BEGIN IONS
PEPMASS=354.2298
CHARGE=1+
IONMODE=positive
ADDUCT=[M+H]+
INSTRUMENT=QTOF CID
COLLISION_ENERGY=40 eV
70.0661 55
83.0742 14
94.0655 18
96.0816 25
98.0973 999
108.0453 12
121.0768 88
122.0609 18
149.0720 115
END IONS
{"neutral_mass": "353.2216", "precursor_ion": "C20H28N5O+", "fragments": "149.0720 C8H9N2O+, 121.0768 C7H9N2+, 98.0973 C6H12N+, 70.0661 C4H8N+", "formula": "C20H27N5O", "rdbe": "10", "groups": "amide, tertiary amine, aniline nitrogen, benzene ring, piperidine, pyrazole", "smiles": "CN1CCC(Nc2ccccc2NC(=O)C2CC2c2cnn(C)c2)CC1"}
